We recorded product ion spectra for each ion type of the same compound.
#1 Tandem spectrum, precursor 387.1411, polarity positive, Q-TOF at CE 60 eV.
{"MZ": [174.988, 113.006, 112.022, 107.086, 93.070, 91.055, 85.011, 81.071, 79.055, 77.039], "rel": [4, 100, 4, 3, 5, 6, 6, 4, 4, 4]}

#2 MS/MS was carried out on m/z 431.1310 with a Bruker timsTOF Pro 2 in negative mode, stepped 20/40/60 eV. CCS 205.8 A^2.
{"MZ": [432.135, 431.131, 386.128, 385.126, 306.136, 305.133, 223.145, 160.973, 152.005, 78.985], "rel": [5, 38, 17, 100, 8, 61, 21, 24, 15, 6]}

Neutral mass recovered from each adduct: 386.1338 from 387.1411 as [M+H]+; 386.1328 from 431.1310 as [M+HCOO]-.
Formula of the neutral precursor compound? C17H26N2O4S2
Label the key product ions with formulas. from the [M+H]+ precursor, 93.070 C7H9+; 91.055 C7H7+; 85.011 C4H5S+; 79.055 C6H7+; 77.039 C6H5+
Which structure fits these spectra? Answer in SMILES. CS(=O)(=O)c1ccc(CNC(=O)NC2CCC3(CCOCC3)CC2)s1
